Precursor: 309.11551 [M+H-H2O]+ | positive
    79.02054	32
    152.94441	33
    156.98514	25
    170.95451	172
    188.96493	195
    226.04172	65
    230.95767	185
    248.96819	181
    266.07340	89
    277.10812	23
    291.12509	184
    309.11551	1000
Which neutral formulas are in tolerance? C19H19ClN2O (+0.6 ppm), C16H20ClFN2O2 (-2.9 ppm), C9H16F6N4O2 (+3.2 ppm), C9H20ClFN8S (-5.0 ppm); 30 CHNOPSFCl formulas within 5 ppm
Formula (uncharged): C16H20ClFN2O2
Best-matching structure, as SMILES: O=C(c1c(F)cccc1Cl)N1CCN(CC(O)C2CC2)CC1
MS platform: Orbitrap ID-X
CE: 20% (normalized)
